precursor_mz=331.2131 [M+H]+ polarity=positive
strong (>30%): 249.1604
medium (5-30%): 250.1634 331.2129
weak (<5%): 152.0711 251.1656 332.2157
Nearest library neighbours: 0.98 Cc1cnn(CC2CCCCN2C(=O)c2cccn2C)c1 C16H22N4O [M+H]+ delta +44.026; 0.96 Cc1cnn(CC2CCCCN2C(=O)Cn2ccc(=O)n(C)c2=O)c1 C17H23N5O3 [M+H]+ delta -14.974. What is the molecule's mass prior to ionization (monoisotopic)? 330.2056. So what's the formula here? C18H26N4O2. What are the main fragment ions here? 249.1604 C14H21N2O2+. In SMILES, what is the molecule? Cc1cnn(CC2CCCCN2C(=O)c2c(C)noc2C(C)C)c1. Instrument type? Bruker timsTOF Pro 2. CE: 20 eV. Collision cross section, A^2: 181.0.
